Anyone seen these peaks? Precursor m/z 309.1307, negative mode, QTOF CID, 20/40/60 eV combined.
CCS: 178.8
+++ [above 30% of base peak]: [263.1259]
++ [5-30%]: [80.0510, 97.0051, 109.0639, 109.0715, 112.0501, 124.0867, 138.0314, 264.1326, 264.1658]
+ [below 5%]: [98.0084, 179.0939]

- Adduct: [M+HCOO]-
- What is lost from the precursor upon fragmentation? CH2O2 (formic acid from the adduct) to 263.1259
- what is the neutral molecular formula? C11H16N6O2
- Substructures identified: urea, pyrazole
- 2D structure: CCc1cc(NC(=O)NCc2nc(C)no2)n(C)n1
